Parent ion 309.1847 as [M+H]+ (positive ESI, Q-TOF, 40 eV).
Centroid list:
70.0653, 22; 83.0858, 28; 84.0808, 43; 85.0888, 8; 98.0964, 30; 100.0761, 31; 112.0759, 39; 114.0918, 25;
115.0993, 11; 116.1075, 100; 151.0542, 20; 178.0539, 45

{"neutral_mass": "308.1770", "precursor_ion": "C13H29N2O4S+", "fragments": "178.0539 C6H12NO3S+; 116.1075 C6H14NO+; 112.0759 C6H10NO+; 100.0761 C5H10NO+; 84.0808 C5H10N+", "formula": "C13H28N2O4S", "rdbe": "1", "groups": "alcohol; sulfonamide; morpholine", "smiles": "CC1CN(S(=O)(=O)N(C)C(CO)C(C)(C)C)C(C)CO1", "name": "2-{[(2,5-dimethylmorpholin-4-yl)sulfonyl](methyl)amino}-3,3-dimethylbutan-1-ol"}
